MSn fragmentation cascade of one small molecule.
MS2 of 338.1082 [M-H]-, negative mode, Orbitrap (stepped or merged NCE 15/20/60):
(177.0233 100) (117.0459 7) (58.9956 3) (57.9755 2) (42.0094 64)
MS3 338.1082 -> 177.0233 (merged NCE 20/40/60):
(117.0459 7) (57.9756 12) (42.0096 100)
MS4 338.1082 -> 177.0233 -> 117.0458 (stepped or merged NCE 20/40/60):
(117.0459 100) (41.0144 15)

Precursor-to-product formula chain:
C17H16N5OS- -(C10H11NO)-> C7H5N4S- -(N2S)-> C7H5N2-
Composition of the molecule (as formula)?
C17H17N5OS
Putative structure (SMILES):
c1(SCCC(=O)Nc2cccc(C)c2)nnnn1-c1ccccc1
